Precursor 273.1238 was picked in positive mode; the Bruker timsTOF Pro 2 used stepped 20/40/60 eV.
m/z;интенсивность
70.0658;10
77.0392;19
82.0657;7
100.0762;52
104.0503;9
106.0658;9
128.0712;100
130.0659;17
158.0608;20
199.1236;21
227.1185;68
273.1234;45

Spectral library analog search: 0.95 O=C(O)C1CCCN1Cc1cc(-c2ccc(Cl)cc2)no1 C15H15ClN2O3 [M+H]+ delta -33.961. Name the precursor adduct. [M+H]+. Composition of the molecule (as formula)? C15H16N2O3. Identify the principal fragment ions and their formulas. 227.1185 C14H15N2O+, 199.1236 C13H15N2+, 158.0608 C10H8NO+, 130.0659 C9H8N+, 128.0712 C6H10NO2+, 100.0762 C5H10NO+, 77.0392 C6H5+, 70.0658 C4H8N+. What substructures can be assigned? carboxylic acid; tertiary amine; benzene ring; pyrrolidine. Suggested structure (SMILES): O=C(O)C1CCCN1Cc1cc(-c2ccccc2)no1.
